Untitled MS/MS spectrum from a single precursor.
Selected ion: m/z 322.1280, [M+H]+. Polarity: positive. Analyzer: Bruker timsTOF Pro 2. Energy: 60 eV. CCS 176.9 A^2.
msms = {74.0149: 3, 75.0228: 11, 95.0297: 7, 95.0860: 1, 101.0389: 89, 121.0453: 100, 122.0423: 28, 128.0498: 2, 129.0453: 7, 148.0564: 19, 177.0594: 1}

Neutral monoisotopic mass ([M+H]+): 322.1280 - 1.0073 = 321.1207 Da
Filtering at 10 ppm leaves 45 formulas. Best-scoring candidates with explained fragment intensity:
C12H15F4N5O -1.7 ppm, 96%
C17H20FNO2S +2.6 ppm, 97%
C12H15N7O4 +6.8 ppm, 97%
C12H18F3N5S -8.7 ppm, 96%
Explained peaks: C17H20FNO2S ties C12H15N7O4. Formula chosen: C17H20FNO2S (+2.6 ppm, RDBE 8).
Observed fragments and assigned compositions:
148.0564 C9H7FN+, loss of C8H14O2S
95.0297 C6H4F+, loss of C11H17NO2S
75.0228 C6H3+, loss of C11H18FNO2S
Product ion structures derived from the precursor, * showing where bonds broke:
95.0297 *c1cccc(F)c1
75.0228 *c1cccc(*)c1
Candidate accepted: C1CCCCC1CS(=O)Cc1coc(-c2cccc(F)c2)n1, C17H20FNO2S.
